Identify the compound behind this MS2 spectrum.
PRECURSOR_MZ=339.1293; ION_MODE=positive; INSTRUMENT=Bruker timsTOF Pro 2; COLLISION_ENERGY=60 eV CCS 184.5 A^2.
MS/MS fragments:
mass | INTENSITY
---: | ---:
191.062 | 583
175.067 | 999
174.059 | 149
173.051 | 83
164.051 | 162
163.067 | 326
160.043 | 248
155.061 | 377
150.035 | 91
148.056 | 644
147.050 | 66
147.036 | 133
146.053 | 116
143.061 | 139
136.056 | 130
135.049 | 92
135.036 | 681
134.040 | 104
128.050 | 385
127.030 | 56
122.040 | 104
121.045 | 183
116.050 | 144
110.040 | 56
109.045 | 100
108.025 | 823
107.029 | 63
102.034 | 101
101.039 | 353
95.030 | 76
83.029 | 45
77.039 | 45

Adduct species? [M+H]+
What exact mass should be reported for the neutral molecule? 338.1213
What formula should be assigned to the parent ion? C15H20FN4O2S+
Annotated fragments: 175.067 C10H8FN2+, 173.051 C10H6FN2+, 163.067 C9H8FN2+, 155.061 C10H7N2+, 143.061 C9H7N2+, 109.045 C7H6F+, 95.030 C6H4F+, 77.039 C6H5+
Give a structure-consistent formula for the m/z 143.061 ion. C9H7N2+
Which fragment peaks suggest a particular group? 109.045 = fluorobenzyl; 77.039 = phenyl
What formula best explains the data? C15H19FN4O2S
Key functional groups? primary amine, sulfonamide, benzene ring, piperidine, pyrazole, aryl fluoride
Give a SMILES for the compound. Cc1cnn(-c2ccc(S(=O)(=O)N3CCC(N)CC3)cc2F)c1
